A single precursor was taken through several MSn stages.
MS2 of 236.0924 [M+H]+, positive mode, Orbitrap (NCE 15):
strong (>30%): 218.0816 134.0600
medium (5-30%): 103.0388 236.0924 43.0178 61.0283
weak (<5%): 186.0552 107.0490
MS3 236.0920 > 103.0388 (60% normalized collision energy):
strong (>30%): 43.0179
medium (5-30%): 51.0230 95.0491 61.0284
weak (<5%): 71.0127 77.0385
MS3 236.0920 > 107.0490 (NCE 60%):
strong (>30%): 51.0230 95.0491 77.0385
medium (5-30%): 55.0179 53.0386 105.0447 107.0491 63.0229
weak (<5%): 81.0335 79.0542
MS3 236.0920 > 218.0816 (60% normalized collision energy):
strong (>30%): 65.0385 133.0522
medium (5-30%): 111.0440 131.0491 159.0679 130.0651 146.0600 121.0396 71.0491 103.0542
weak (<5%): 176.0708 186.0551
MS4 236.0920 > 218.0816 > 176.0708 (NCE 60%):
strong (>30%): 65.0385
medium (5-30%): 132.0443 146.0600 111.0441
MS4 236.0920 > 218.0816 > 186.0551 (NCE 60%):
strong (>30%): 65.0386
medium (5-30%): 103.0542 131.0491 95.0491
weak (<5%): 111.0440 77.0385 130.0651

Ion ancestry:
C12H14NO4+ -(C8H7NO)-> C4H7O3+
C12H14NO4+ -(H2O)-> C12H12NO3+ -(C2H2O)-> C10H10NO2+
C12H14NO4+ -(H2O)-> C12H12NO3+ -(CH4O)-> C11H8NO2+
Formula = C12H13NO4
Class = Phenols / 1-hydroxy-2-unsubstituted benzenoids
Smiles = COC(=O)CC1CC(c2ccc(O)cc2)=NO1
Name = 3-(4-HYDROXYPHENYL)-4,5-DIHYDRO-5-ISOXAZOLE-ACETIC ACID METHYL ESTER
